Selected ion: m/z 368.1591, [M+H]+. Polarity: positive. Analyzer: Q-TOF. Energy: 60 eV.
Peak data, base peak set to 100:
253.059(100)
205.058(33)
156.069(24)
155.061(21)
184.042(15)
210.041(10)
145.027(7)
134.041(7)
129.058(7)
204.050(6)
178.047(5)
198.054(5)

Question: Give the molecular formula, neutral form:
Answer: C18H20F3N3O2
Question: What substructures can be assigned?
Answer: amide; benzene ring; pyrazole; trifluoromethyl
Question: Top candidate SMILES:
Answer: Cc1cc(C(=O)N(C)CC2CCCO2)nn1-c1cccc(C(F)(F)F)c1
